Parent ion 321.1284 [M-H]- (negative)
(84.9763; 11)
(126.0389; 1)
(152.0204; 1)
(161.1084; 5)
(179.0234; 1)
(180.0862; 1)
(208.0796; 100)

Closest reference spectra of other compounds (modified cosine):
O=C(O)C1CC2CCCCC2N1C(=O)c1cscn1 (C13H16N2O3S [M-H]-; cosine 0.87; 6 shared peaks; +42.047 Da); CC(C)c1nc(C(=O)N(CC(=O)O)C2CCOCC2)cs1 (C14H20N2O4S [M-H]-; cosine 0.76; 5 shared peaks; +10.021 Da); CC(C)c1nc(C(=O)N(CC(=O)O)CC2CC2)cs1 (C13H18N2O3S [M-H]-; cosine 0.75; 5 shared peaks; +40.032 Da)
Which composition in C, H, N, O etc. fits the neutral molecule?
C16H22N2O3S
Resolved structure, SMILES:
CC(C)c1nc(C(=O)N2C(C(=O)O)CC3CCCCC32)cs1
Instrument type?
Bruker timsTOF Pro 2
Energy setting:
60 eV
CCS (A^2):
189.7
